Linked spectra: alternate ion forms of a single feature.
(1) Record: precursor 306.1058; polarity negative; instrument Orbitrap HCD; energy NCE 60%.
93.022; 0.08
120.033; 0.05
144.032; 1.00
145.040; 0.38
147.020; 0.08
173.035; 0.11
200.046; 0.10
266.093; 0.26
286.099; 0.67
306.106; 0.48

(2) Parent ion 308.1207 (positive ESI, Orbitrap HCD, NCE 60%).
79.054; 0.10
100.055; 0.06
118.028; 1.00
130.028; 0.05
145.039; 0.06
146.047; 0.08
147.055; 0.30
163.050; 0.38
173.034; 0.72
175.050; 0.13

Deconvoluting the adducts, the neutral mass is 307.1131 from 306.1058 as [M-H]-, 307.1134 from 308.1207 as [M+H]+.
Question: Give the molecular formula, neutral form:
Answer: C15H15F2N3O2
Question: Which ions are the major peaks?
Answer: from the [M+H]+ precursor, 175.050 C9H7N2O2+; 173.034 C9H5N2O2+; 147.055 C8H7N2O+; 146.047 C8H6N2O+; 79.054 C6H7+
Question: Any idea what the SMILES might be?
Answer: O=C(c1ccc2c(=O)[nH]cnc2c1)N1CCC(C(F)F)CC1
